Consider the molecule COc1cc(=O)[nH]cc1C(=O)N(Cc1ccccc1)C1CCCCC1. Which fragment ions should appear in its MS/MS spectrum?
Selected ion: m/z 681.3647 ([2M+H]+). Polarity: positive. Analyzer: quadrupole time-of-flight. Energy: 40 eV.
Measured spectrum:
{190.1596, 2} (C13H20N+)|{259.1083, 13} (C14H15N2O3+)|{341.1872, 100} (C20H25N2O3+)
